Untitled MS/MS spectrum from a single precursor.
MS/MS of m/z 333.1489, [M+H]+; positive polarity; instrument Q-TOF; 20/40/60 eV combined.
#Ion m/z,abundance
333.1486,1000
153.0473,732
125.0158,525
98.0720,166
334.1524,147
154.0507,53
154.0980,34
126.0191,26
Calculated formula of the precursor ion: C17H22ClN4O+
Assigned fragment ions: 153.0473 C9H10Cl+, 125.0158 C7H6Cl+, 98.0720 C4H8N3+
Formula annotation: C17H21ClN4O
Total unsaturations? 9
Which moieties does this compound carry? amide, benzene ring, aryl chloride
Propose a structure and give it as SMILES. Cc1nc(C)n(C2CN(C(=O)C(C)(C)c3cccc(Cl)c3)C2)n1
